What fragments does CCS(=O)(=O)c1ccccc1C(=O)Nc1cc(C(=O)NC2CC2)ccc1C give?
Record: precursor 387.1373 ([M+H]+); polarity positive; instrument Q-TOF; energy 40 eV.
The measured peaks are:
strong (>30%): 168.9963
medium (5-30%): 197.0275 330.0801
